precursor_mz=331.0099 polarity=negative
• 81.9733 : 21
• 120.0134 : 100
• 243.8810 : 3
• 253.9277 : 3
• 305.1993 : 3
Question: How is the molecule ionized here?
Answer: [M-H]-
Question: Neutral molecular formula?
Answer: C11H13ClN4O2S2
Question: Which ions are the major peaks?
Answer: 120.0134 C3H6NO2S-
Question: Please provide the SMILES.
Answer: O=S(=O)(NCc1cn(Cc2ccc(Cl)s2)nn1)C1CC1
Question: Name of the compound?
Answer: N-({1-[(5-chlorothiophen-2-yl)methyl]-1H-1,2,3-triazol-4-yl}methyl)cyclopropanesulfonamide
Question: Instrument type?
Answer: Bruker timsTOF Pro 2
Question: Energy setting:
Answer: 60 eV
Question: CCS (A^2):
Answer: 189.5
